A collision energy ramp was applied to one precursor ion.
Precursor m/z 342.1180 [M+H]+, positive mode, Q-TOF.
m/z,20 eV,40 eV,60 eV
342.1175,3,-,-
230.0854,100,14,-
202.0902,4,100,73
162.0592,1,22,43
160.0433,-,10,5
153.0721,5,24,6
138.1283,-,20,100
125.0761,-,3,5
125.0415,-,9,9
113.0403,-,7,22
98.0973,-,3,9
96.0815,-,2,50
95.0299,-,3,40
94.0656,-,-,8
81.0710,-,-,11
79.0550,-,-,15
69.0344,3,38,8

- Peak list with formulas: 202.0902 C9H16NO2S+; 162.0592 C6H12NO2S+; 153.0721 C9H10FO+; 138.1283 C9H16N+; 113.0403 C6H6FO+; 96.0815 C6H10N+; 95.0299 C6H4F+; 81.0710 C6H9+
- What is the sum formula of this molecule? C16H20FNO4S
- Best-matching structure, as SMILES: C1C2CN(C(=O)C(C)(C)Oc3ccc(F)cc3)CC2CS1(=O)=O
